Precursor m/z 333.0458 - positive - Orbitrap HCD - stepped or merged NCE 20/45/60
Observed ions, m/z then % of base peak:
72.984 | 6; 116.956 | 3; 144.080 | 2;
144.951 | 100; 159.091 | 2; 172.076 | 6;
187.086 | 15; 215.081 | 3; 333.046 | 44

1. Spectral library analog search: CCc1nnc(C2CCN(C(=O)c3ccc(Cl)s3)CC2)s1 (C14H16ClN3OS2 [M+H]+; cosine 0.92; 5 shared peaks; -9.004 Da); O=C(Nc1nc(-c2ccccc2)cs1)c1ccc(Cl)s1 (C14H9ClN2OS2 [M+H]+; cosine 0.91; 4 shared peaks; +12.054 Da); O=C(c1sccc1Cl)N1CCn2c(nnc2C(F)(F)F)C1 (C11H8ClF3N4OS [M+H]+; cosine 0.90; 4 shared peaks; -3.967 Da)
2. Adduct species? [M+H]+
3. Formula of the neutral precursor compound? C16H13ClN2O2S
4. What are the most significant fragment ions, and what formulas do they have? 187.086 C11H11N2O+; 172.076 C11H10NO+; 144.951 C5H2ClOS+; 116.956 C4H2ClS+
5. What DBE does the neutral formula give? 11
6. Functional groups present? amide, benzene ring, thiophene, aryl chloride
7. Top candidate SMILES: Cc1coc(-c2cc(NC(=O)c3ccc(Cl)s3)ccc2C)n1
